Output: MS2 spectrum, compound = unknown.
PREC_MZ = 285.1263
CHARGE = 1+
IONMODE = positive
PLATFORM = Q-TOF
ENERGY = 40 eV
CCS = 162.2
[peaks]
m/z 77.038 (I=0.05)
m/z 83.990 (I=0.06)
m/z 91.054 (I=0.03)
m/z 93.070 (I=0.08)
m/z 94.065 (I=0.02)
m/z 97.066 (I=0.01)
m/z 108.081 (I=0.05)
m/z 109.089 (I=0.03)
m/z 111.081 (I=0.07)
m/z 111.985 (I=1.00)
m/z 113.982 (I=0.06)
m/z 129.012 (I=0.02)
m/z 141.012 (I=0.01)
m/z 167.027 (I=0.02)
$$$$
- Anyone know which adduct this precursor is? [M+H]+
- What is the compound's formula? C13H20N2O3S
- Which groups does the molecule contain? amide, alcohol, thiazole
- Any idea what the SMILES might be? C(NC(=O)c1cscn1)C1(O)CC(OCC)C1(C)C
